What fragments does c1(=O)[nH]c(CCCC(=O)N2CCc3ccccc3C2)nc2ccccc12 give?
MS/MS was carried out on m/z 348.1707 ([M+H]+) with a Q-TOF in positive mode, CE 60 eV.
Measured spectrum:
large (> 30 %)	187.0875 173.0722
medium (5–30 %)	120.0453 134.0974 92.0505 105.0708 161.0719 115.0551 146.0606 170.0614 144.0455 169.0769
